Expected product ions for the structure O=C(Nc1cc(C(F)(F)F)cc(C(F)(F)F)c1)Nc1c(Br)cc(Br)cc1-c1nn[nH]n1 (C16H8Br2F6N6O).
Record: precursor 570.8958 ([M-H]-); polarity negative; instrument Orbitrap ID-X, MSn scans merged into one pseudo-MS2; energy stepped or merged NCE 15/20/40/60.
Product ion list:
abundant | 78.9185 [Br-]	315.8823
